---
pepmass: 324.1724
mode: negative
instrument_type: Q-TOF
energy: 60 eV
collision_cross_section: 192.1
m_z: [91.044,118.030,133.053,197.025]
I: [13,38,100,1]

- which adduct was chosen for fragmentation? [M-H]-
- Candidate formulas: C16H24FN3O3 (-1.5 ppm), C19H23N3O2 (+2.0 ppm), C11H27N5O4S (+4.0 ppm), C14H23F4N3O (+6.0 ppm); 27 CHNOPSFCl formulas within 10 ppm
- Write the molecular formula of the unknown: C19H23N3O2
- Fragment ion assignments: 133.053 C8H7NO-, 118.030 C7H4NO-, 91.044 C6H5N-
- How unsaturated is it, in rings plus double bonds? 10
- Which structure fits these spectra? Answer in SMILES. O=C(C)Nc1ccc(C(=O)NC(c2ncccc2C)C(C)C)cc1
